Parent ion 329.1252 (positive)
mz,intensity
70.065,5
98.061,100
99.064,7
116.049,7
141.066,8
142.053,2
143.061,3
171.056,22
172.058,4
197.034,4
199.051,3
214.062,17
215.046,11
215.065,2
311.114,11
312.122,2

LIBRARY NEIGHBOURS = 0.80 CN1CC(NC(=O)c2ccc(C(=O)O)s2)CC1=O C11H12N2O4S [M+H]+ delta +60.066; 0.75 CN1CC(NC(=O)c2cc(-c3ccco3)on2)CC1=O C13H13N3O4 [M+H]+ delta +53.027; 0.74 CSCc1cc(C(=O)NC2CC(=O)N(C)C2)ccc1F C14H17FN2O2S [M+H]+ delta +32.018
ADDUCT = [M+H]+
FORMULA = C16H16N4O4
NEUTRAL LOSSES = H2O (water) to 311.114
DIAGNOSTIC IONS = 70.065 = pyrrolinium (proline/pyrrolidine immonium)
SMILES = n1(-c2ccccc2)nc(C(=O)O)cc1C(=O)NC1CC(=O)N(C)C1
INSTRUMENT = Bruker timsTOF Pro 2
COLLISION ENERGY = 40 eV
CCS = 184.1
